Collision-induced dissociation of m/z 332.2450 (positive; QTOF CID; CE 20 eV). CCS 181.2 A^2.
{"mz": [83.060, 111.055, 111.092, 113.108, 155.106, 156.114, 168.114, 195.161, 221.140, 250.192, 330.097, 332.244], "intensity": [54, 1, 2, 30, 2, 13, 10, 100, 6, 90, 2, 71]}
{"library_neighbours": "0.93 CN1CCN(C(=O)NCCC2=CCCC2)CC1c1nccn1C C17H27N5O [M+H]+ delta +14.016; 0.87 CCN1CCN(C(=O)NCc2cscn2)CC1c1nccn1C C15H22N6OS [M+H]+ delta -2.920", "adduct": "[M+H]+", "neutral_mass": "331.2372", "formula": "C18H29N5O", "fragments": "250.192 C14H24N3O+, 195.161 C10H19N4+, 83.060 C4H7N2+", "groups": "tertiary amine; urea; piperazine; imidazole", "smiles": "CCN1CCN(C(=O)NCCC2=CCCC2)CC1c1nccn1C"}
